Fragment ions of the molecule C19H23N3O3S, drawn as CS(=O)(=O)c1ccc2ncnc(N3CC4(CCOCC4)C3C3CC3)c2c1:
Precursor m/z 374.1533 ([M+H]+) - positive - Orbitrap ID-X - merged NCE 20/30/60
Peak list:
strong (>30%): 157.0635 236.0489 [C10H10N3O2S+]
medium (5-30%): 189.0534 374.1532 [C19H24N3O3S+]
weak (<5%): 130.0526 [C8H6N2+] 145.0635 [C8H7N3+] 224.0491 [C9H10N3O2S+]
